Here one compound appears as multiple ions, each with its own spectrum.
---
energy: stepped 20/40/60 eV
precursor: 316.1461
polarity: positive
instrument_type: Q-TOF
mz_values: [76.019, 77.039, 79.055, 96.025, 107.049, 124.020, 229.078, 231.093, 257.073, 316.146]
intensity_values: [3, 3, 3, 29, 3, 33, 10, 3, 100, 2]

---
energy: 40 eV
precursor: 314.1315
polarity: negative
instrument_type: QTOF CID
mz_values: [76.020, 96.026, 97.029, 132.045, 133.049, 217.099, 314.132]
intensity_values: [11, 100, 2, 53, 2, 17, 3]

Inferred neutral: 315.1388 from 316.1461 as [M+H]+; 315.1388 from 314.1315 as [M-H]-
formula: C17H18FN3O2
fragments: from the [M+H]+ precursor, 257.073 C14H10FN2O2+; 229.078 C13H10FN2O+; 124.020 C6H3FNO+; 96.025 C5H3FN+
smiles: Cc1ccc(NC(=O)c2cncc(F)c2)cc1C(=O)NC(C)C
